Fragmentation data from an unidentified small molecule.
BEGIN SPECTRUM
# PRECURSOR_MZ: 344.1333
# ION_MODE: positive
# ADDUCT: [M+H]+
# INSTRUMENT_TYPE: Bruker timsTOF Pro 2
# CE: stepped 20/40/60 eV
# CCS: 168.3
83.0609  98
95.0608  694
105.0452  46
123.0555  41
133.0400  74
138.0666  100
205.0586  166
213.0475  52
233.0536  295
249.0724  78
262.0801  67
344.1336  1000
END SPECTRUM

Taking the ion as [M+H]+, the neutral mass is 344.1333 - 1.0073 = 343.1260 Da.
Accurate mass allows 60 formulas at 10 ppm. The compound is C14H16F3N5O2 (+1.2 ppm, 8 rings plus double bonds).
Peak-by-peak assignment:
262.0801 C10H11F3N3O2+, loss of C4H6N2
233.0536 C9H8F3N2O2+, loss of C5H9N3
205.0586 C8H8F3N2O+, loss of C6H9N3O
138.0666 C6H8N3O+, loss of C8H9F3N2O
133.0400 C7H5N2O+, loss of C7H12F3N3O
95.0608 C5H7N2+, loss of C9H10F3N3O2
83.0609 C4H7N2+, loss of C10H10F3N3O2
Identity: 3-[(1-methyl-1H-pyrazol-4-yl)methyl]-1-{[2-(2,2,2-trifluoroethoxy)pyridin-4-yl]methyl}urea, C14H16F3N5O2, structure Cn1cc(CNC(=O)NCc2ccnc(OCC(F)(F)F)c2)cn1.
